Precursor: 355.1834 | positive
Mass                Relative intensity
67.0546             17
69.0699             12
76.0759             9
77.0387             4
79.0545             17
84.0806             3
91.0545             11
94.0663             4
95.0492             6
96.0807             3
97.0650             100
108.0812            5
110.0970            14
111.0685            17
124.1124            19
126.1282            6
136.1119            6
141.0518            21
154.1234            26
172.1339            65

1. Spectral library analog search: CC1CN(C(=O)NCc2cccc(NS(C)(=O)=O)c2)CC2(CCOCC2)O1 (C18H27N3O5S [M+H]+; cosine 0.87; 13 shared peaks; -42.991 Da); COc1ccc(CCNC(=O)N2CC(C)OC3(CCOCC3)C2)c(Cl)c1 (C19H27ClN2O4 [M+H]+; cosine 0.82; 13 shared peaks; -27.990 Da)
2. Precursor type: [M+H]+
3. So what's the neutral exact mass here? 354.1755
4. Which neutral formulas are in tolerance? C18H24F2N2O3 (+1.8 ppm), C16H29F2O4P (-2.9 ppm), C18H27ClF4 (+6.7 ppm); 50 CHNOPSFCl formulas within 10 ppm
5. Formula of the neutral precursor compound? C18H24F2N2O3
6. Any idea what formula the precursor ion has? C18H25F2N2O3+
7. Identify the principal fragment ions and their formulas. 172.1339 C9H18NO2+; 154.1234 C9H16NO+; 141.0518 C8H7F2+; 124.1124 C8H14N+; 111.0685 C6H9NO+; 97.0650 C6H9O+; 79.0545 C6H7+; 67.0546 C5H7+
8. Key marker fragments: 91.0545 = benzyl/tropylium
9. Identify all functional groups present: urea, benzene ring, morpholine
10. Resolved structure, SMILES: CC1CN(C(=O)NC(c2ccccc2)C(F)F)CC2(CCOCC2)O1
11. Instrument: Bruker timsTOF Pro 2
12. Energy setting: 40 eV
13. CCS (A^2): 182.5
